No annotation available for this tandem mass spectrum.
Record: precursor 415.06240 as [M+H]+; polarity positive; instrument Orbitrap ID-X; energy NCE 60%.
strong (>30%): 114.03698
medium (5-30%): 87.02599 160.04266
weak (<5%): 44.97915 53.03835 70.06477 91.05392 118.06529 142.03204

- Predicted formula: C16H18N2O7S2
- Structure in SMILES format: CC1(C)SC2C(NC(=O)C(c3ccccc3)S(=O)(=O)O)C(=O)N2C1C(=O)O
- Which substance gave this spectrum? Sulbenicillin
